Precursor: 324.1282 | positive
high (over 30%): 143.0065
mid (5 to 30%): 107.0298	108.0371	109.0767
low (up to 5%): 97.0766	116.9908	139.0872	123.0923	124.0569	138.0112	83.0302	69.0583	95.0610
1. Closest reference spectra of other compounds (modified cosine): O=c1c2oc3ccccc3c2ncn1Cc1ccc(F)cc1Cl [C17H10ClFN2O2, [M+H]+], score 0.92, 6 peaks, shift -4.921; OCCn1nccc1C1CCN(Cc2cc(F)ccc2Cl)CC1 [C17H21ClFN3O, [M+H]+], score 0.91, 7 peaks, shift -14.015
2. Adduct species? [M+H]+
3. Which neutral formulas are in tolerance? C16H19ClFN3O (+2.6 ppm), C15H19FN3O2P (+3.2 ppm), C19H18ClN3 (+6.2 ppm), C9H13F4N9 (-6.4 ppm); 44 CHNOPSFCl formulas within 10 ppm
4. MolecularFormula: C16H19ClFN3O
5. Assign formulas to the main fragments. 143.0065 C7H5ClF+, 139.0872 C7H11N2O+, 108.0371 C7H5F+, 107.0298 C7H4F+, 97.0766 C5H9N2+
6. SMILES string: Cc1n[nH]c(C)c1C1COCCN1Cc1cc(F)ccc1Cl
7. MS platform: Bruker timsTOF Pro 2
8. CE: 60 eV
9. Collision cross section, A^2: 168.8
